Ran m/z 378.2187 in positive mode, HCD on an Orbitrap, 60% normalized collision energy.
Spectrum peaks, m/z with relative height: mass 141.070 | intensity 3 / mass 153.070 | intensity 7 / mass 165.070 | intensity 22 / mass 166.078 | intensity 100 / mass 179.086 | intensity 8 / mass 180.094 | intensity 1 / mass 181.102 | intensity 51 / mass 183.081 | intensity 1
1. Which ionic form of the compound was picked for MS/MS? [M+H]+
2. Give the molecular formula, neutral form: C23H27N3O2
3. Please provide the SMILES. c1cc(COc2ccc(CNCCN)c(OC)n2)c(C)c(-c2ccccc2)c1
